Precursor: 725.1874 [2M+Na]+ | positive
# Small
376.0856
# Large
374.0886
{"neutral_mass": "351.0986", "formula": "C16H18ClN3O4", "instrument": "Bruker timsTOF Pro 2", "collision_energy": "40 eV", "ccs": "242.7"}
